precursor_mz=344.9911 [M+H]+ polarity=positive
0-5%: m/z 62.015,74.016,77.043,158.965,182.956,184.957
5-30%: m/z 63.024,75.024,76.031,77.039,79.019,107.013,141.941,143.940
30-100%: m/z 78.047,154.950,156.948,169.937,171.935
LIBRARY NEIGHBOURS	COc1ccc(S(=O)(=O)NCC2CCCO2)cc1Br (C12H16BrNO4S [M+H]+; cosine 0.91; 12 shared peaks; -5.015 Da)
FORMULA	C12H13BrN2O3S
FRAGMENTS	169.937 C6H3BrO+; 154.950 C6H4Br+; 141.941 C5H3Br+; 78.047 C6H6+; 77.039 C6H5+; 76.031 C6H4+; 75.024 C6H3+
SMILES	COc1cc(S(=O)(=O)n2nc(C)cc2C)ccc1Br
INSTRUMENT	Bruker timsTOF Pro 2
COLLISION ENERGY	60 eV
CCS	165.6
